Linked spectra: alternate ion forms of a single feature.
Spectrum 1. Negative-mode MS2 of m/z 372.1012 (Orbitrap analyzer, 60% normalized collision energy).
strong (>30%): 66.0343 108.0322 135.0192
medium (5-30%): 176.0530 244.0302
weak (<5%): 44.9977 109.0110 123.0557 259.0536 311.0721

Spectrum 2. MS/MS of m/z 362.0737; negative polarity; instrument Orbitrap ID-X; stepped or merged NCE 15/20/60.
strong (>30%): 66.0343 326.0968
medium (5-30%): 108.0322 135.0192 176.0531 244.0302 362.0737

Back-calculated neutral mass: 327.1030 from 372.1012 as [M+HCOO]-; 327.1043 from 362.0737 as [M+Cl]-.
Molecular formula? C17H17N3O2S. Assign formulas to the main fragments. from the [M+Cl]- precursor, 326.0968 C17H16N3O2S-; 176.0531 C10H10NS-; 66.0343 C4H4N-. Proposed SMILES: COc1ccc(NC(=O)CC(c2ccsc2)n2cccc2)cn1.
